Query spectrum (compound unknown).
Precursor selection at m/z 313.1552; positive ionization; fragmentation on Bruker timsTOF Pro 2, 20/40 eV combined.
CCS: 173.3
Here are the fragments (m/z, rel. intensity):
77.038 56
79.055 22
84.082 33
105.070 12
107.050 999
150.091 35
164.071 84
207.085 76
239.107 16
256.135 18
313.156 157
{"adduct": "[M+H]+", "precursor_ion": "C18H21N2O3+", "formula": "C18H20N2O3", "rdbe": "10", "groups": "phenol, urea, benzene ring", "smiles": "CN(Cc1cccc(O)c1)C(=O)NCC1Cc2ccccc2O1"}
